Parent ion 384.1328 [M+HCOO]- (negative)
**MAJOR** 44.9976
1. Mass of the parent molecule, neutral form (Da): 339.1350
2. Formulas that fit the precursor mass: C16H22ClN3O3 (-1.1 ppm), C12H23FN3O5P (-3.9 ppm), C9H18F5N5O3 (+4.8 ppm); 24 CHNOPSFCl formulas within 5 ppm
3. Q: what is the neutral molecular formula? C16H22ClN3O3
4. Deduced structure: Clc1ccc(OC(C)C(=O)N2CCCN(C(N)=O)CC2)c(C)c1
5. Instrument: Orbitrap ID-X
6. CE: NCE 15%
